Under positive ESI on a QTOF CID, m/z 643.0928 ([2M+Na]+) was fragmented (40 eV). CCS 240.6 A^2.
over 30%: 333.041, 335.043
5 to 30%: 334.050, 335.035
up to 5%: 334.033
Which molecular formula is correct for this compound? C14H12ClFN2O3. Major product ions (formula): 333.041 C14H12ClFN2NaO3+.
